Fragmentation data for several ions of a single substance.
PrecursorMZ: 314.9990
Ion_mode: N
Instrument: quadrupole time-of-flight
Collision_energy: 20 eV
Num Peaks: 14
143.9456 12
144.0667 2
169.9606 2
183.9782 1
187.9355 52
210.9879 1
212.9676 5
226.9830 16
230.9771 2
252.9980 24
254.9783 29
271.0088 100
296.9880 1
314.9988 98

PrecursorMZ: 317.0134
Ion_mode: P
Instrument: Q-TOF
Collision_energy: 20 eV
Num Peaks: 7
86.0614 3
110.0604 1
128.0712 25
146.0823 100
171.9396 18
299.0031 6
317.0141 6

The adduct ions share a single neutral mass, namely 316.0063 from 314.9990 as [M-H]-; 316.0061 from 317.0134 as [M+H]+.
Based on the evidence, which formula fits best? C11H13BrN2O4
Interpreted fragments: from the [M+H]+ precursor, 299.0031 C11H12BrN2O3+, 171.9396 C5H3BrNO+, 146.0823 C6H12NO3+, 128.0712 C6H10NO2+
Report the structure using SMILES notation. OC(=O)CC1CN(C(=O)c2cc(Br)c[nH]2)CCO1
Common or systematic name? 2-[4-(4-bromo-1H-pyrrole-2-carbonyl)morpholin-2-yl]acetic acid
